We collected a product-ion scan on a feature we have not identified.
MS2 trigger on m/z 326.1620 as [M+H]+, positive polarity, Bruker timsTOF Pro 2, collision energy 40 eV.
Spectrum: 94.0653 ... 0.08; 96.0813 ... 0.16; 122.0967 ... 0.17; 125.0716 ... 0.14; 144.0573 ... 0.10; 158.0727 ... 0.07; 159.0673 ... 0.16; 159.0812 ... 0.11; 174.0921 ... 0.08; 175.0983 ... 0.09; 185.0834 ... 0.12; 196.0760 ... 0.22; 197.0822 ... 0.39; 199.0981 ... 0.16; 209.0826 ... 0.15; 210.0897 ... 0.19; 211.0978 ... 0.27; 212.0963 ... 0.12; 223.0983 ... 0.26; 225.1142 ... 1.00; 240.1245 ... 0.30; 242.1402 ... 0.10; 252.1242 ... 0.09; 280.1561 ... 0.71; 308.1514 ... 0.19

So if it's [M+H]+, the molecule itself is 326.1620 - 1.0073 = 325.1547 Da.
A 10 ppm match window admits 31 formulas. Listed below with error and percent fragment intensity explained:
C17H19N5O2 +2.6 ppm, 100%
C9H23N7O4S +4.6 ppm, 89%
C14H20F5N3 -9.3 ppm, 84%
C17H19N5O2 is favoured by the fragmentation data (+2.6 ppm; RDBE 11).
Product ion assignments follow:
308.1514 C17H18N5O+, loss of water (H2O)
280.1561 C16H18N5+, loss of CH2O2
240.1245 C13H14N5+, loss of C4H6O2
225.1142 C13H13N4+, loss of C4H7NO2
223.0983 C13H11N4+, loss of C4H9NO2
211.0978 C12H11N4+, loss of C5H9NO2
197.0822 C11H9N4+, loss of C6H11NO2
159.0673 C8H7N4+, loss of C9H13NO2
122.0967 C8H12N+, loss of C9H8N4O2
Fragment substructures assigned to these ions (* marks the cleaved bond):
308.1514 *C(C=C)C(=O)N1CCC(c2nccc(-c3cncnc3)n2)CC1
240.1245 *N1CCC(c2nccc(-c3cncnc3)n2)CC1
225.1142 *CCC(CC*)c1nccc(-c2cncnc2)n1
223.0983 *CCC(CC*)c1nccc(-c2cncnc2)n1
The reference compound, C=CC(O)C(=O)N1CCC(c2nccc(-c3cncnc3)n2)CC1, has the formula C17H19N5O2.
